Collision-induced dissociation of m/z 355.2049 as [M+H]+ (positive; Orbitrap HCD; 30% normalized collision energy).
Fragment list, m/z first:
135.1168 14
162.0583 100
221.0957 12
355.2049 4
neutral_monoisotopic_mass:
354.1977
Suggest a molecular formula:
C18H30N2O3S
Deduced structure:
CN(CC(=O)N(C)C1C2CC3CC(C2)CC1C3)C1CCS(=O)(=O)C1
